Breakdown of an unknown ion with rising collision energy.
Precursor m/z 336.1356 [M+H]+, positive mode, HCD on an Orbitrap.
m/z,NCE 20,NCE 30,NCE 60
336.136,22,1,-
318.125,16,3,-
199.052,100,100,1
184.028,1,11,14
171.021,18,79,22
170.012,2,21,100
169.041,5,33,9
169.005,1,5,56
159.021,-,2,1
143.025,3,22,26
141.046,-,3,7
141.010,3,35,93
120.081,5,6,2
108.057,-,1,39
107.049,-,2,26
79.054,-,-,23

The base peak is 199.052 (C10H12ClO2+) when the collision energy is low and 170.012 (C8H7ClO2+) when it is high.
FRAGMENTS	318.125 C18H21ClNO2+; 199.052 C10H12ClO2+; 184.028 C9H9ClO2+; 171.021 C8H8ClO2+; 170.012 C8H7ClO2+; 169.041 C9H10ClO+; 169.005 C8H6ClO2+; 143.025 C7H8ClO+
FORMULA	C18H22ClNO3
SMILES	CCOc1c(CNCC(O)c2ccccc2)cc(Cl)cc1OC
NAME	2-[(5-chloro-2-ethoxy-3-methoxybenzyl)amino]-1-phenylethanol
